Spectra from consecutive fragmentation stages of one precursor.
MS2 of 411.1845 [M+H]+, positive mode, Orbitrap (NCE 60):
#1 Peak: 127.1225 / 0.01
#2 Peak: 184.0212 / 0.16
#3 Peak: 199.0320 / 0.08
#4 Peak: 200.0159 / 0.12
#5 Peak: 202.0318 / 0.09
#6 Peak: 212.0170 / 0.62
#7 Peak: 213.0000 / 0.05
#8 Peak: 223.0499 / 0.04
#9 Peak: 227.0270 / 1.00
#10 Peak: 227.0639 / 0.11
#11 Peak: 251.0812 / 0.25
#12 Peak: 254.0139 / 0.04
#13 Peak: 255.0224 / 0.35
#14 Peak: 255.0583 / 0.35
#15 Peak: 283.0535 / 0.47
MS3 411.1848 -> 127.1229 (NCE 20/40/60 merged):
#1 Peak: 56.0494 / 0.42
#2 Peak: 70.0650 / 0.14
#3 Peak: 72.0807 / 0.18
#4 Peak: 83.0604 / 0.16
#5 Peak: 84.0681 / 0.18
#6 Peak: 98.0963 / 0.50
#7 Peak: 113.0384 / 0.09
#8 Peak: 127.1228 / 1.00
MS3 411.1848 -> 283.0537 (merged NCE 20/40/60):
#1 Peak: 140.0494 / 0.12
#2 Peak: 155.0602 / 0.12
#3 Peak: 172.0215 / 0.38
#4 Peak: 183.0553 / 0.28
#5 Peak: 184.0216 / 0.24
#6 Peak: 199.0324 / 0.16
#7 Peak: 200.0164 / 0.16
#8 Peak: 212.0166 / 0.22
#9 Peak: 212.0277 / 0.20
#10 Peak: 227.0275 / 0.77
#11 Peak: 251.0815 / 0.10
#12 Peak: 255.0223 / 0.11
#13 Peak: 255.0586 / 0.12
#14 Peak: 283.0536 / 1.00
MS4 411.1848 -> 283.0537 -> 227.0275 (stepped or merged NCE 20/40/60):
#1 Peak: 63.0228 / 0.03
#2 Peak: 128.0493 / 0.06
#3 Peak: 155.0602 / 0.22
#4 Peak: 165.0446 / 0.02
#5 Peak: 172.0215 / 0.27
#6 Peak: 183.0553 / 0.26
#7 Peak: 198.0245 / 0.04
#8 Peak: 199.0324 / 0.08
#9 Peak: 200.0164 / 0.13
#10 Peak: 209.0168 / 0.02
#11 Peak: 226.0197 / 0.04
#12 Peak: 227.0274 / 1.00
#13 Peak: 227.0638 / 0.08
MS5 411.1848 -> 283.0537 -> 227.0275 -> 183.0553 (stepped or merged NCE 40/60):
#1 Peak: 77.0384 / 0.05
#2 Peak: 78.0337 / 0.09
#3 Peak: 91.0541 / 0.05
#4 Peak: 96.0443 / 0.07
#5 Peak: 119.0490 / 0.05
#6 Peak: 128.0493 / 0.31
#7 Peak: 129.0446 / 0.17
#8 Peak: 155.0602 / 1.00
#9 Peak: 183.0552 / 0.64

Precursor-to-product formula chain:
C22H27N4O2S+ -(C15H12N2O2S)-> C7H15N2+
C22H27N4O2S+ -(C7H16N2)-> C15H11N2O2S+ -(C3H4O)-> C12H7N2OS+ -(CS)-> C11H7N2O+
{"formula": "C22H26N4O2S", "smiles": "CCCN1CCN(C(=O)c2ccc3c(c2)Sc2ncccc2C(=O)N3CC)CC1"}
